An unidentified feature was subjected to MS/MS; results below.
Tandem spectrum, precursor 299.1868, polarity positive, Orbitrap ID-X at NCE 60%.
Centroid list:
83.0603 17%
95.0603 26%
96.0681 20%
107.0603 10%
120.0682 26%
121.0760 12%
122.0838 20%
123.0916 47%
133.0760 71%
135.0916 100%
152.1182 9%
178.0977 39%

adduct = [M+H]+
formula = C17H22N4O
groups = urea; benzene ring; pyrrolidine; imidazole
smiles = Cn1ccnc1C1CCN(C(=O)NCCc2ccccc2)C1
